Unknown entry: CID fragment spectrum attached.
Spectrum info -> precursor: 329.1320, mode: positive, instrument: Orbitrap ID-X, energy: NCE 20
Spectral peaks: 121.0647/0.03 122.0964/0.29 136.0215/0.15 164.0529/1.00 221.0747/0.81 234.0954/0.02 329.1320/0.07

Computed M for [M+H]+: 329.1320 - 1.0073 = 328.1247
Formula: C18H20N2O2S, +0.5 ppm, RDBE 10 (one of 29 candidates at 5 ppm).
Peak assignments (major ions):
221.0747 C11H13N2OS+, loss of C7H8O
164.0529 C9H10NS+, loss of C9H11NO2
136.0215 C7H6NS+, loss of C11H15NO2
122.0964 C8H12N+, loss of C10H9NO2S
121.0647 C8H9O+, loss of C10H12N2OS
Substructures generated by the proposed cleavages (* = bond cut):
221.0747 *CC(=O)NC(=S)N(CC)c1ccccc1
164.0529 *C(=S)N(CC)c1ccccc1
136.0215 *C(=S)N(*)c1ccccc1
122.0964 *N(CC)c1ccccc1
Matched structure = N-[ethyl(phenyl)carbamothioyl]-2-(4-methylphenoxy)acetamide, C18H20N2O2S, CCN(C(=S)NC(=O)COc1ccc(C)cc1)c1ccccc1
